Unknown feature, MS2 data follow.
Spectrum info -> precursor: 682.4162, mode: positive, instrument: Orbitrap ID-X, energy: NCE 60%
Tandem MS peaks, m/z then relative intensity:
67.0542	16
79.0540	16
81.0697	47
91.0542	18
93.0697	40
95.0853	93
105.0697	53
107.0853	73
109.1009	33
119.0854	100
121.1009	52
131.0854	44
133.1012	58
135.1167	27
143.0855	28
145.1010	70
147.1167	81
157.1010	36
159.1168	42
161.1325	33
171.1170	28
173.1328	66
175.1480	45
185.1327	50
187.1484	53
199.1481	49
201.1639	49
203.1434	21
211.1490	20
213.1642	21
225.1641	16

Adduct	[M+NH4]+
Neutral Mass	664.3823
Precursor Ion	C36H60NO11+
Fragments	147.1167 C11H15+; 119.0854 C9H11+; 95.0853 C7H11+
Formula	C36H56O11
Rdbe	9
Class	Prenol lipids / Terpene glycosides
Np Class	Terpenoids / Triterpenoids
Groups	carboxylic acid, ester, alcohol, glycoside
Smiles	CC1CCC2(C(=O)OC3OC(CO)C(O)C(O)C3O)CCC3(C)C(=CCC4C5(C)CCC(O)C(C)(C(=O)O)C5CCC43C)C2C1(C)O
Name	Ilexsaponin A1
